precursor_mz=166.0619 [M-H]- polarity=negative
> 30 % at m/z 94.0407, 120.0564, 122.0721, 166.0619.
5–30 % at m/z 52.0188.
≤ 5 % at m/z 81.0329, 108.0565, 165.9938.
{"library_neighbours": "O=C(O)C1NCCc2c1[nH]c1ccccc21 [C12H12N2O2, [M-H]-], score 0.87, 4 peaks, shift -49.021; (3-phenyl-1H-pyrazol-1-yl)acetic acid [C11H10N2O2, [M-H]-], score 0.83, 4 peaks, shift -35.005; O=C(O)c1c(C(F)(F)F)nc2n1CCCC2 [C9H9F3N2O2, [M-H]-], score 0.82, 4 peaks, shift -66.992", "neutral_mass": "167.0695", "formula": "C7H9N3O2", "smiles": "n1cnn2c1CCCC2C(=O)O", "instrument": "Orbitrap ID-X", "collision_energy": "NCE 20%"}
